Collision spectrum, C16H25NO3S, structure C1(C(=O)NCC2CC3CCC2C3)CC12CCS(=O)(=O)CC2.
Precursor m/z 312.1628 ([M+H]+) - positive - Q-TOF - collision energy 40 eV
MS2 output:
**MAJOR [>30%]** 93.0710; 109.1020; 126.1286
**MODERATE [5-30%]** 77.0397; 91.0554; 159.0480
**MINOR [<5%]** 67.0558; 151.0220; 187.0425; 312.1635
